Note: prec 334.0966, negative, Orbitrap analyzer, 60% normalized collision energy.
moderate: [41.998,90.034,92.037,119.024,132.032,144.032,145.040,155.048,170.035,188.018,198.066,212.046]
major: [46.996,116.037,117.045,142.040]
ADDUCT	[M-H]-
CANDIDATE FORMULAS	C11H15F2N5O5 (-0.7 ppm), C12H19FN3O5P (-2.3 ppm), C12H22ClF3NO2P (+3.0 ppm), C14H17N5O3S (-4.0 ppm); 34 CHNOPSFCl formulas within 5 ppm
FORMULA	C14H17N5O3S
FRAGMENTS	90.034 C6H4N-, 46.996 CH3S-, 41.998 CNO-
RDBE	9
SMILES	COC(=O)C(CCSC)NC(=O)c1ccc(-n2cnnn2)cc1
